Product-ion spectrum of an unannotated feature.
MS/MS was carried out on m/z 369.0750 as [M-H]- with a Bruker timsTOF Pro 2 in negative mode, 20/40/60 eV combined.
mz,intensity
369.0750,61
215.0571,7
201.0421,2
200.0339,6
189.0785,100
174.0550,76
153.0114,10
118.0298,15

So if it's [M-H]-, the molecule itself is 369.0750 + 1.0073 = 370.0823 Da.
Searched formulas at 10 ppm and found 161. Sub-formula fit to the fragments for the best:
C13H16Cl2N8O -0.4 ppm, 100%
C16H11FN6O4 -0.8 ppm, 100%
C13H24Cl2N4S2 +0.9 ppm, 100%
C19H10N6O3 +2.3 ppm, 100%
C18H15ClN4O3 -2.7 ppm, 100%
Tie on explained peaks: C18H15ClN4O3 vs C19H10N6O3. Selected C18H15ClN4O3 at -2.7 ppm, RDBE 13.
Diagnostic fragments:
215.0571 C10H7N4O2-, loss of C8H7ClO
189.0785 C9H9N4O-, loss of C9H5ClO2
153.0114 C8H6ClO-, loss of C10H8N4O2
Verdict: COc1ccccc1-c1nnc(NC(=O)C2Cc3cc(Cl)ccc3O2)[nH]1 (formula C18H15ClN4O3).
